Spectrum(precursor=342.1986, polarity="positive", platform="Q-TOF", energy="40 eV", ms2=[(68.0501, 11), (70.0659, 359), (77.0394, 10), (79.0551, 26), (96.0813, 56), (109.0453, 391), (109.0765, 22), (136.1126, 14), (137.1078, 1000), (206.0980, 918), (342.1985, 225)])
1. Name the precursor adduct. [M+H]+
2. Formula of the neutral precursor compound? C20H24FN3O
3. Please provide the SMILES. Cc1nc2c(n1C1CCN(C(=O)Cc3ccc(F)cc3)C1)CCCC2
